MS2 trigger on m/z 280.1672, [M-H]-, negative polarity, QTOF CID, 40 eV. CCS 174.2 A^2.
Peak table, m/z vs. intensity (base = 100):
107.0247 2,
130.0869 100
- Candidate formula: C14H23N3O3
- Which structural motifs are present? carboxylic acid; amide; pyrazole
- Inferred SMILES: CCC(C)C(NC(=O)Cc1ccn(C(C)C)n1)C(=O)O
